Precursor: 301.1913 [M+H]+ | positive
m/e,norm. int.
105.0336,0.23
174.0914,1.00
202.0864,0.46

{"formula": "C18H24N2O2", "smiles": "c1ccccc1C(=O)N1CCCC1C(=O)N1CCC(C)CC1", "instrument": "Orbitrap ID-X", "collision_energy": "NCE 20"}
